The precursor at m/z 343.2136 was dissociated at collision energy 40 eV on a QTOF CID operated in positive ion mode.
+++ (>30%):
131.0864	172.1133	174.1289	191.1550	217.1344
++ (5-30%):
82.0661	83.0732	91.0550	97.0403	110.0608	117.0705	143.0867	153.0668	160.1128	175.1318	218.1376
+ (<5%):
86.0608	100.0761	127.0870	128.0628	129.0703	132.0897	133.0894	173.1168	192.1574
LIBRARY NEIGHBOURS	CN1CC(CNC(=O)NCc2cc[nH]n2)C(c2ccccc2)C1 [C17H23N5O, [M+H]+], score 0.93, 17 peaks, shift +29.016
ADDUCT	[M+H]+
CANDIDATE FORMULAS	C16H27FN4O3 (-1.2 ppm), C19H26N4O2 (+2.2 ppm), C9H27FN10OS (-3.2 ppm), C15H32ClFN2O3 (-6.5 ppm), C12H31FN6S2 (+8.1 ppm); 33 CHNOPSFCl formulas within 10 ppm
FORMULA	C19H26N4O2
DIAGNOSTIC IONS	91.0550 = benzyl/tropylium
SMILES	CCc1onc(C)c1NC(=O)NCC1CN(C)CC1c1ccccc1
